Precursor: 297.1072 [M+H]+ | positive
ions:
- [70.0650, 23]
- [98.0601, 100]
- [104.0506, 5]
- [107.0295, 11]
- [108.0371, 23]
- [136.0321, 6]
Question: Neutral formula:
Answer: C14H17FN2O2S
Question: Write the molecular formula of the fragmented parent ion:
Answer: C14H18FN2O2S+
Question: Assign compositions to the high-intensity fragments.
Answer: 136.0321 C8H5FO+; 108.0371 C7H5F+; 107.0295 C7H4F+; 98.0601 C5H8NO+; 70.0650 C4H8N+
Question: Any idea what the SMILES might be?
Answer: CSCc1cc(C(=O)NC2CC(=O)N(C)C2)ccc1F
Question: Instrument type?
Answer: Bruker timsTOF Pro 2
Question: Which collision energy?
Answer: 60 eV
Question: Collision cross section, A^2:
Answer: 174.8
